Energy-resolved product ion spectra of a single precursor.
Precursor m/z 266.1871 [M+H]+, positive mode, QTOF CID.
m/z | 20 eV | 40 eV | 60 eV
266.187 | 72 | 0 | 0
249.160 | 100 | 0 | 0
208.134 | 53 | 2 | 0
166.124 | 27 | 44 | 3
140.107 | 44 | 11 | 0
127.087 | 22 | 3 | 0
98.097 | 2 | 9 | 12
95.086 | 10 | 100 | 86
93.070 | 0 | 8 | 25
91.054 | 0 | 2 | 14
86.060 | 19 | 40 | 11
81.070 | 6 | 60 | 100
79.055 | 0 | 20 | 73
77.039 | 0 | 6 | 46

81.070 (C6H9+) becomes the base peak at high energy, while 249.160 (C14H21N2O2+) holds that role at low energy.
1. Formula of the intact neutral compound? C14H23N3O2
2. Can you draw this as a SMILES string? Cc1noc(C)c1N(C)C(=O)CC1CCCCC1N
